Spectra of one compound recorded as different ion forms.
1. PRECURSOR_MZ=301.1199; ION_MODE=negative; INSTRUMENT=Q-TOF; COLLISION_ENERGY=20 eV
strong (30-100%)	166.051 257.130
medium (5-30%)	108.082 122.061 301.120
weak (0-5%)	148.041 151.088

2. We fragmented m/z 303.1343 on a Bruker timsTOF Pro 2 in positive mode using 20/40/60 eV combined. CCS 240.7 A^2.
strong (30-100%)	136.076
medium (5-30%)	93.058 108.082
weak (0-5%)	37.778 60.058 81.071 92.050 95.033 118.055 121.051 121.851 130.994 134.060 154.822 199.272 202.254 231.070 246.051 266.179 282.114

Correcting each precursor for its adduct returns 302.1272 from 301.1199 as [M-H]-, 302.1270 from 303.1343 as [M+H]+.
FORMULA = C16H18N2O4
FRAGMENTS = from the [M-H]- precursor, 257.130 C15H17N2O2-, 166.051 C8H8NO3-, 151.088 C8H11N2O-, 122.061 C7H8NO-, 108.082 C7H10N-
SMILES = CC(C)c1[nH]ccc1C(=O)N1CCc2occc2C1C(=O)O
